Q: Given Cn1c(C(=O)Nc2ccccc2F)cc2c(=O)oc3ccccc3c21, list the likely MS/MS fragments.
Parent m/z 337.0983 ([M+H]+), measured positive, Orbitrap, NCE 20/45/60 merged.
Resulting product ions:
110.0396:11 128.0615:6 129.0694:14 154.0646:2 155.0727:2 156.0803:7 157.0280:10 198.0546:5 200.0701:20 226.0496:40 337.0980:100
